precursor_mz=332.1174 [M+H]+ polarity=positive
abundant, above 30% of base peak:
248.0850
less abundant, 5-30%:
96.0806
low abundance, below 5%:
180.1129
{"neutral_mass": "331.1103", "formula": "C15H17N5O2S", "smiles": "c1ccc(-c2noc(CN3CCCCC3c3nc(C)no3)n2)s1", "name": "2-(3-METHYL-1,2,4-OXADIAZOL-5-YL)-1-{[3-(THIOPHEN-2-YL)-1,2,4-OXADIAZOL-5-YL]METHYL}PIPERIDINE", "instrument": "Orbitrap ID-X", "collision_energy": "NCE 15%"}
